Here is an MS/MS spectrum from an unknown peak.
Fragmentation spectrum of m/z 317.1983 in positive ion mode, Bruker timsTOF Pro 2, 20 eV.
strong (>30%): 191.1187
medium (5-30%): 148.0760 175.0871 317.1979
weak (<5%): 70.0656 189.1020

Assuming [M+H]+, subtracting the adduct gives 317.1983 - 1.0073 = 316.1910 Da for the neutral.
For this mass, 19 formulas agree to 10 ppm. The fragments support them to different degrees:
C8H26FN8O2P +3.1 ppm, 99%
C17H24N4O2 +3.5 ppm, 100%
C12H25ClN8 +6.2 ppm, 99%
C12H22F2N8 -8.0 ppm, 100%
C10H21FN10O +8.3 ppm, 92%
Fragment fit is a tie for C17H24N4O2 and C12H22F2N8. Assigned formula C17H24N4O2 (+3.5 ppm, RDBE 8).
Fragment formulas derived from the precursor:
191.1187 C11H15N2O+, loss of C6H10N2O
175.0871 C10H11N2O+, loss of C7H14N2O
148.0760 C9H10NO+, loss of C8H15N3O
70.0656 C4H8N+, loss of C13H17N3O2
Answer: C17H24N4O2, CC(C)Cc1nc(CN2CCN(c3ccc(O)cc3)CC2)no1
